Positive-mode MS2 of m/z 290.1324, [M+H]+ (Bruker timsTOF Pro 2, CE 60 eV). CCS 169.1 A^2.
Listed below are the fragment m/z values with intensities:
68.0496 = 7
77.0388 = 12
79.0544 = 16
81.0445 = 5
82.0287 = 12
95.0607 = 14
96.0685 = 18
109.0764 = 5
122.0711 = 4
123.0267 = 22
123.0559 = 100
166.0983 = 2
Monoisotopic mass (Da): 289.1249
Molecular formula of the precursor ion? C15H20N3OS+
For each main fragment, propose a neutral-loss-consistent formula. 123.0559 C6H7N2O+, 123.0267 C7H7S+, 96.0685 C5H8N2+, 95.0607 C5H7N2+, 79.0544 C6H7+
Hallmark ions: 77.0388 = phenyl
Anyone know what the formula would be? C15H19N3OS
Which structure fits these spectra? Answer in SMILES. Cc1ccc(SCCNC(=O)c2cnn(C)c2C)cc1
